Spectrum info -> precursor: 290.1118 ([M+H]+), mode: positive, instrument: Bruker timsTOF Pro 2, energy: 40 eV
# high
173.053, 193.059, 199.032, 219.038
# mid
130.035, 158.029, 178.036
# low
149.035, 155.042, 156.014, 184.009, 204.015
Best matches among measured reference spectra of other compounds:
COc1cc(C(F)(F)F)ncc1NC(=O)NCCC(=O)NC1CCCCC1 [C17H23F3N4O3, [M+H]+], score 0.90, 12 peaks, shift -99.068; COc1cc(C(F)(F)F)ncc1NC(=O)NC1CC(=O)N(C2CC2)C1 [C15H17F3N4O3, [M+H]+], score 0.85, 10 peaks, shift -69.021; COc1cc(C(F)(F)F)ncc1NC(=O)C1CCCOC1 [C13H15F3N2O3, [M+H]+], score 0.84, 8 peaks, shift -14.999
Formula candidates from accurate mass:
C12H14F3N3O2 (+2.5 ppm), C17H17ClFN (+4.0 ppm), C8H21Cl2N5O2 (-9.4 ppm); 27 CHNOPSFCl formulas within 10 ppm
Empirical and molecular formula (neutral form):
C12H14F3N3O2
MS2 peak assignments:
219.038 C8H6F3N2O2+, 199.032 C8H5F2N2O2+, 193.059 C7H8F3N2O+
Structural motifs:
methoxy, urea, pyridine, trifluoromethyl
Which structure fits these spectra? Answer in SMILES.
COc1cc(C(F)(F)F)ncc1NC(=O)NCC1CC1
Proper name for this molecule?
3-(cyclopropylmethyl)-1-[4-methoxy-6-(trifluoromethyl)pyridin-3-yl]urea
